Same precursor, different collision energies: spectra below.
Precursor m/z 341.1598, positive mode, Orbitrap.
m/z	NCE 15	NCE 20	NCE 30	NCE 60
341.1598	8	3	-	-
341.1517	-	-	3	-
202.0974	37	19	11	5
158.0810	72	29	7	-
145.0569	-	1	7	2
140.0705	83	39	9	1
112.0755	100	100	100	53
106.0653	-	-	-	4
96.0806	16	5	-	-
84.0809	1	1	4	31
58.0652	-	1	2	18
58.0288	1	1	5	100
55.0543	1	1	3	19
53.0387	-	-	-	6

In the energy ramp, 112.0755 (C6H10NO+) starts as the base peak and 58.0288 (C2H4NO+) ends as it.
ADDUCT: [M+H]+
FRAGMENTS: 202.0974 C11H12N3O+, 112.0755 C6H10NO+, 96.0806 C6H10N+, 84.0809 C5H10N+, 58.0652 C3H8N+, 58.0288 C2H4NO+, 55.0543 C4H7+
FORMULA: C18H20N4O3
SMILES: CNC(=O)C1(c2nc(-c3ccc(N4CCCC4=O)cc3)no2)CCC1
